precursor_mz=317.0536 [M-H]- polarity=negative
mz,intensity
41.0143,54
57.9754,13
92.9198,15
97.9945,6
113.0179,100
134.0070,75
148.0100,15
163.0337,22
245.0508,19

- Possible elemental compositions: C14H14N4OS2 (-0.1 ppm), C10H19FO6S2 (+0.5 ppm), C9H17F2N2O4PS (-1.9 ppm), C11H21ClFO3PS (-4.0 ppm), C22H7FN2 (+4.9 ppm); 41 CHNOPSFCl formulas within 5 ppm
- Formula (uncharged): C14H14N4OS2
- Precursor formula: C14H13N4OS2-
- Assign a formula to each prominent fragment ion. 163.0337 C8H7N2S-, 148.0100 C7H4N2S-, 134.0070 C7H4NS-, 113.0179 C4H5N2S-, 97.9945 C3H2N2S-
- Proposed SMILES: c1ccc2nc(N(C)CC(=O)Nc3nc(C)cs3)sc2c1
- MS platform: Orbitrap ID-X
- Which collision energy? 60% (normalized)
